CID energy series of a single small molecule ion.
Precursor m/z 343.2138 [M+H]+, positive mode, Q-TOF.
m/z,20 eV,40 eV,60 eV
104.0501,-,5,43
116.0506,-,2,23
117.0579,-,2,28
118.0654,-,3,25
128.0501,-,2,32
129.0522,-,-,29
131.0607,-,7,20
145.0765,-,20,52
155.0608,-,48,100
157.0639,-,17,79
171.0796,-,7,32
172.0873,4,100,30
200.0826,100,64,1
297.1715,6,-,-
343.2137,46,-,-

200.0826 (C11H10N3O+) dominates at low energy and 155.0608 (C10H7N2+) at high energy.
Q: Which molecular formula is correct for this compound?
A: C19H26N4O2
Q: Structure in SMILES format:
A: CCOCC1CCCN(C(=O)c2cccc(Nc3cnn(C)c3)c2)C1
